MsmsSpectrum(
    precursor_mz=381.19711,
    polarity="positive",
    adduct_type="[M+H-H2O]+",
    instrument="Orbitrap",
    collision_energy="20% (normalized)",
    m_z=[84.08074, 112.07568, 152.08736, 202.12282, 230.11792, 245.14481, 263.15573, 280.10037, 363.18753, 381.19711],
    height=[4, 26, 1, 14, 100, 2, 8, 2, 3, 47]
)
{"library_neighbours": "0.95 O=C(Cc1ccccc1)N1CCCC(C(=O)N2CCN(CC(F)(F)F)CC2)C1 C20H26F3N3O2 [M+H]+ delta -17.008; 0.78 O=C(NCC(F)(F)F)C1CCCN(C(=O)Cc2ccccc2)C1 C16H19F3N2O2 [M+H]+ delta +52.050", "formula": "C23H27FN2O3", "smiles": "CC(O)(CNC(=O)C1CCCN(C(=O)Cc2ccccc2)C1)c1ccc(F)cc1"}
